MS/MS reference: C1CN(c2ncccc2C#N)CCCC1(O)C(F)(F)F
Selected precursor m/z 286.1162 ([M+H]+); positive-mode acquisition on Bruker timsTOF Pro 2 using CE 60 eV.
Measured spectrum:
large: 103.030,105.045 [C6H5N2+],78.035,132.056 [C7H6N3+],144.056
medium: 76.019,181.076 [C12H9N2+],77.039,77.021 [C3H3F2+],109.045,97.045,120.056 [C6H6N3+],127.036,131.061 [C8H7N2+],146.072,80.051,119.061 [C7H7N2+],92.050,83.030,95.030
